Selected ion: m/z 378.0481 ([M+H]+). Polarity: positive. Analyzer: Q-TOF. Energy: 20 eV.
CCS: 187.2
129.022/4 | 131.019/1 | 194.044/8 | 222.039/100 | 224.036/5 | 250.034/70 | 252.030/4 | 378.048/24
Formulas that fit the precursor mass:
C17H13ClFN3O2S (+1.9 ppm), C16H13FN3O3PS (+2.4 ppm), C13H11F3N3O5P (+5.3 ppm), C12H16ClN5O3S2 (+6.7 ppm), C10H9F6N5O2S (+7.2 ppm); 163 CHNOPSFCl formulas within 10 ppm
Which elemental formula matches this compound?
C17H13ClFN3O2S
Main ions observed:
250.034 C12H9FNO2S+, 222.039 C11H9FNOS+, 194.044 C10H9FNS+
What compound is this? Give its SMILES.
Cc1sc(=O)n(CC(=O)Nc2ccc(Cl)cn2)c1-c1ccc(F)cc1
